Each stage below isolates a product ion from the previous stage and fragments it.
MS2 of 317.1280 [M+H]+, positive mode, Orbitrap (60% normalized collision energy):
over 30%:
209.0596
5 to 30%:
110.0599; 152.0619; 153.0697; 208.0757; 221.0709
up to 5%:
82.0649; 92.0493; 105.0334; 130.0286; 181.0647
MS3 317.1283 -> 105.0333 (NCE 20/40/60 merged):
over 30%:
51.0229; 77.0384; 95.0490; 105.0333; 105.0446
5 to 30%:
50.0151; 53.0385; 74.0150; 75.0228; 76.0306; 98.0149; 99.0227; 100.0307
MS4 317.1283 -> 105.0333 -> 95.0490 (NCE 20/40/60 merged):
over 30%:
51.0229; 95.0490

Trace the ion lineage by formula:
C20H17N2O2+ -(C13H12N2O)-> C7H5O+
Question: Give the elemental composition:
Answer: C20H16N2O2
Question: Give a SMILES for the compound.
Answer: O=C(NCc1cccnc1)c1ccccc1C(=O)c1ccccc1
